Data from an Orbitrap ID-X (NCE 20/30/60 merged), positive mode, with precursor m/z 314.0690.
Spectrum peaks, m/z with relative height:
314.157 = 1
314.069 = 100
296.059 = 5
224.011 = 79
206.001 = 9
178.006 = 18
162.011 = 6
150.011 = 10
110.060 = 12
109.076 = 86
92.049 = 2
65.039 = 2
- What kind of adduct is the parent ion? [M+H]+
- What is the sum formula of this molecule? C16H12ClN3O2
- For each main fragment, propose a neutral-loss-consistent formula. 206.001 C10H5ClNO2+, 178.006 C9H5ClNO+, 162.011 C9H5ClN+, 150.011 C8H5ClN+, 109.076 C6H9N2+
- Inferred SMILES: Cc1cccnc1NC(=O)c1c[nH]c2c(Cl)cccc2c1=O
- What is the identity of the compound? 8-chloro-4-hydroxy-N-(3-methylpyridin-2-yl)quinoline-3-carboxamide
